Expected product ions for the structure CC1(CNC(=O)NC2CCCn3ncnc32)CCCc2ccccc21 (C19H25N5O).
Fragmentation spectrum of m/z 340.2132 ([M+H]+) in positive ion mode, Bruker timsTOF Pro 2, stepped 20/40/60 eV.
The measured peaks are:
short, below 5%: 115.0547; 165.0777
medium, 5-30%: 117.0701; 340.2135
tall, above 30% of base peak: 122.0717; 139.0984
Ion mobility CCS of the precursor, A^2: 176.8
